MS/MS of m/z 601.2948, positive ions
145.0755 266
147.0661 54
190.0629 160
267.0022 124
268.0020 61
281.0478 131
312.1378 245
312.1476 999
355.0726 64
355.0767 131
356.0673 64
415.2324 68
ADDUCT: [2M+Na]+
FORMULA: C14H19N5O2
FRAGMENTS: 147.0661 C7H7N4+
SMILES: O=C(NCc1ncccc1C)Nc1cnn(CCOC)c1
INSTRUMENT: Bruker timsTOF Pro 2
COLLISION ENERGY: stepped 20/40/60 eV
